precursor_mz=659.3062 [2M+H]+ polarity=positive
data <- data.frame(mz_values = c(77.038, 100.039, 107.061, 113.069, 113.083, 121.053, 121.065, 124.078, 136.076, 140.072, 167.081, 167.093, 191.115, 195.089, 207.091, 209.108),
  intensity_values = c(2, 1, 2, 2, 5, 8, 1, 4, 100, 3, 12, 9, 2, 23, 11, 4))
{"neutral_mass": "329.1488", "formula": "C16H19N5O3", "smiles": "c1(N2CC(C(=O)Nc3nnn(C)c3C)CC2=O)ccccc1OC", "instrument": "Bruker timsTOF Pro 2", "collision_energy": "60 eV", "ccs": "234.8"}
